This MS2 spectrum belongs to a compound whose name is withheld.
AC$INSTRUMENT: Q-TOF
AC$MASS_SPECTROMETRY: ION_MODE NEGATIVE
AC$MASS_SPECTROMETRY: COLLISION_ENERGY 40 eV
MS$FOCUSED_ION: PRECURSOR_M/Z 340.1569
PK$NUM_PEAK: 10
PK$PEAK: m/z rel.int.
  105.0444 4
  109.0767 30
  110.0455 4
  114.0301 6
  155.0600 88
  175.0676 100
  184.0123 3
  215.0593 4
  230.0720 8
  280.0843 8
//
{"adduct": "[M-H]-", "formula": "C18H20FN5O", "smiles": "CCc1c(C(=O)NCc2ccc(-n3ccnc3C)c(F)c2)cnn1C"}
